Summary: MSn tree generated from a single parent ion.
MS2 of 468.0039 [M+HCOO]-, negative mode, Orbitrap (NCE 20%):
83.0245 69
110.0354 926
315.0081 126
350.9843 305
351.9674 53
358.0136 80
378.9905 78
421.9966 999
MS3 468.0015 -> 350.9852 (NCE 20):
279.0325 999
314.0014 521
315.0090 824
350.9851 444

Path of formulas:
C18H13Cl3N5O4- -(CH8ClNO3)-> C17H5Cl2N4O-
Chemical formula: C17H12Cl3N5O2
Structure, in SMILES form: NC(=O)c1nnn(Cc2cc(Cl)c(C(=O)c3ccc(Cl)cc3)c(Cl)c2)c1N
Any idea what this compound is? Carboxyamidotriazole
